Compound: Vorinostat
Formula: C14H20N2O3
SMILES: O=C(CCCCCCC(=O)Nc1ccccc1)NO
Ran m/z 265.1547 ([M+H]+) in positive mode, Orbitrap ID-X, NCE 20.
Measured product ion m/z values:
W, 0-5%: 69.070 [C5H9+]	93.070 [C7H9+]	108.081 [C7H10N+]	126.092 [C7H12NO+]	204.139 [C13H18NO+]	265.155 [C14H21N2O3+]
M, 5-30%: 55.054 [C4H7+]	83.086 [C6H11+]	94.065 [C6H8N+]	111.081 [C7H11O+]	139.076 [C8H11O2+]	144.102 [C7H14NO2+]	154.086 [C8H12NO2+]	157.086 [C8H13O3+]
S, 30-100%: 172.097 [C8H14NO3+]	232.133 [C14H18NO2+]
